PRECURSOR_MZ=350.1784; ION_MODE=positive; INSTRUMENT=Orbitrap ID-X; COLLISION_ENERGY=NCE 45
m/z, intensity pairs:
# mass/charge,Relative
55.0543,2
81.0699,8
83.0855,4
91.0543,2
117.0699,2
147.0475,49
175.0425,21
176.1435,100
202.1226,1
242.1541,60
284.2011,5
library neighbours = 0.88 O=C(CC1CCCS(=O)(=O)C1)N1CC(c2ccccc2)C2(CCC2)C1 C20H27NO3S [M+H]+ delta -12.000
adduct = [M+H]+
neutral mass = 349.1712
candidate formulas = C19H27NO3S (-0.1 ppm), C13H26F3NO6 (-0.3 ppm), C12H21F6N5 (+2.9 ppm), C14H22F3N5O2 (-4.1 ppm); 18 CHNOPSFCl formulas within 5 ppm
formula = C19H27NO3S
fragments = 284.2011 C19H26NO+; 242.1541 C16H20NO+; 176.1435 C12H18N+; 175.0425 C7H11O3S+; 147.0475 C6H11O2S+; 83.0855 C6H11+; 81.0699 C6H9+
smiles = O=C(CC1CCCS(=O)(=O)C1)N1CCC(Cc2ccccc2)CC1
